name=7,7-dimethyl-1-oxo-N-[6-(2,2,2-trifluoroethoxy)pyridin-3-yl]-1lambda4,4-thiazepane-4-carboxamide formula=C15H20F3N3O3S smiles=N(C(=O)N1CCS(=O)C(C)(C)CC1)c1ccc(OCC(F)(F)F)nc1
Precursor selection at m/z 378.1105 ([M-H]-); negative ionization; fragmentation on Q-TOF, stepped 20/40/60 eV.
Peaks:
Intense (30-100%): m/z 378.1114 [C15H19F3N3O3S-],142.0696 [C7H12NS-],160.0802 [C7H14NOS-]
Moderate (5-30%): m/z 191.0437 [C7H6F3N2O-],108.0335 [C5H4N2O-],302.1120 [C13H15F3N3O2-],73.0006 [C2H3NS-],360.1004 [C15H17F3N3O2S-]
Ion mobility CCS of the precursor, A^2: 189.6
